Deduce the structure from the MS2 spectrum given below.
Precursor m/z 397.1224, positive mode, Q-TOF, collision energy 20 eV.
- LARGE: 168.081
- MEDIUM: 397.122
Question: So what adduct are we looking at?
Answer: [M+H]+
Question: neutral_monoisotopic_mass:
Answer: 396.1144
Question: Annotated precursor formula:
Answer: C21H21N2O4S+
Question: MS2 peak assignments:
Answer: 168.081 C12H10N+
Question: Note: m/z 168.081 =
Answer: C12H10N+
Question: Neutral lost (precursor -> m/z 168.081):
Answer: C9H11NO4S
Question: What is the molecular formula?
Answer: C21H20N2O4S
Question: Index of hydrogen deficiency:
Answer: 13
Question: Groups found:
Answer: sulfonamide, benzene ring, pyridine
Question: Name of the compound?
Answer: N-[phenyl(pyridin-2-yl)methyl]-3,4-dihydro-2H-1,5-benzodioxepine-7-sulfonamide
Question: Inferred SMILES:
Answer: O=S(=O)(NC(c1ccccc1)c1ccccn1)c1ccc2c(c1)OCCCO2
